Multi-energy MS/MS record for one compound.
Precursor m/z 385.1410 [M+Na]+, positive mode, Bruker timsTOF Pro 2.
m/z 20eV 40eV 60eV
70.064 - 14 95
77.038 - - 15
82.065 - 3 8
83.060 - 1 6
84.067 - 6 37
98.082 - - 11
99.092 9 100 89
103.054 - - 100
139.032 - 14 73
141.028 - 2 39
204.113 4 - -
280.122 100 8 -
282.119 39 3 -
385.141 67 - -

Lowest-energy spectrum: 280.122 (C14H19ClN3O+) on top. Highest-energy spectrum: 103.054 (C8H7+) on top.
Fragments: 280.122 C14H19ClN3O+, 139.032 C8H8Cl+, 103.054 C8H7+, 99.092 C5H11N2+, 84.067 C4H8N2+, 77.038 C6H5+, 70.064 C4H8N+
Formula: C18H23ClN4O2
Smiles: Cc1cc(CN2CCN(C(=O)NC(C)c3cccc(Cl)c3)CC2)no1
